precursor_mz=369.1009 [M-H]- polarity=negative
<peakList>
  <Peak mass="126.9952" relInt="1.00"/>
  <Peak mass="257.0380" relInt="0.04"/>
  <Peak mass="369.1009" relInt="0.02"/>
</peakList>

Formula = C20H19ClN2O3
Fragments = 257.0380 C15H10ClO2-, 126.9952 C6H4ClO-
Smiles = O=C(NC1CCNC1)c1oc2ccccc2c1COc1ccccc1Cl
Instrument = Bruker timsTOF Pro 2
Collision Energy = 20 eV
Ccs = 189.7
